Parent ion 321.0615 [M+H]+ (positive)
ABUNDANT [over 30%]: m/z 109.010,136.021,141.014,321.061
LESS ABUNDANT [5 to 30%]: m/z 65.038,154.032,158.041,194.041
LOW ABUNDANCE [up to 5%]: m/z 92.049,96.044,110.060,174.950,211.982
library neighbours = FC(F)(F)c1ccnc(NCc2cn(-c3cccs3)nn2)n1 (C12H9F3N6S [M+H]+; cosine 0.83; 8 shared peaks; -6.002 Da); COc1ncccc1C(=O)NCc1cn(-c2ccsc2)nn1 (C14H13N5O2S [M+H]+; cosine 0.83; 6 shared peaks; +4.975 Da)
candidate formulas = C14H10F2N4OS (-0.4 ppm), C12H13FO9 (-0.4 ppm), C8H10ClFN8O3 (-1.9 ppm); 46 CHNOPSFCl formulas within 5 ppm
formula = C14H10F2N4OS
fragments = 158.041 C7H6F2NO+; 141.014 C7H3F2O+
rdbe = 11
smiles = O=C(NCc1cn(-c2ccsc2)nn1)c1c(F)cccc1F
instrument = Orbitrap ID-X
collision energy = stepped or merged NCE 20/30/60
